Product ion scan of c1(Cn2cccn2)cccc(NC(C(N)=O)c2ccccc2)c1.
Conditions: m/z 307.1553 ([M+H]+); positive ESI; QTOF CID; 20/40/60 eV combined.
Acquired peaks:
[[90.047,12] / [91.054,10] / [106.066,11] / [193.089,10] / [194.097,59] / [195.105,100] / [239.118,44] / [262.134,18]]
